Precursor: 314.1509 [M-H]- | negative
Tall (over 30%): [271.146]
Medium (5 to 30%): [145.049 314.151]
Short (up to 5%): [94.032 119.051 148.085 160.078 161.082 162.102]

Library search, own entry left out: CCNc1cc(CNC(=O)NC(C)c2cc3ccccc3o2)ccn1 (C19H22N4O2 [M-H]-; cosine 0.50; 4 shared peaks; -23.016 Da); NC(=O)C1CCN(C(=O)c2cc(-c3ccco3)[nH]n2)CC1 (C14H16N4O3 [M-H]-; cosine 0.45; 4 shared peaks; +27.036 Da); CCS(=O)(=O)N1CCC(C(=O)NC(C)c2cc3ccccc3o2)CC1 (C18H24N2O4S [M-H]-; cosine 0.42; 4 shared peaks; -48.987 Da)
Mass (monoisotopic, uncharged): 315.1583
Formulas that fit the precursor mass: C17H21N3O3 (-0.4 ppm), C12H22ClN7O (+2.3 ppm), C11H27Cl2N5O (-3.5 ppm), C14H22FN3O4 (-4.0 ppm), C16H26ClNO3 (-6.2 ppm); 34 CHNOPSFCl formulas within 10 ppm
Formula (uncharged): C17H21N3O3
Identify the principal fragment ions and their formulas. 271.146 C16H19N2O2-; 119.051 C8H7O-; 94.032 C5H4NO-
Proposed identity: 1-(6,7-dimethyl-2,3-dihydro-1-benzofuran-3-yl)-3-[(3-ethyl-1,2-oxazol-5-yl)methyl]urea
SMILES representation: CCc1cc(CNC(=O)NC2COc3c2ccc(C)c3C)on1
Which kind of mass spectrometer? Bruker timsTOF Pro 2
Energy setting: 20/40/60 eV combined
CCS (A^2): 175.1
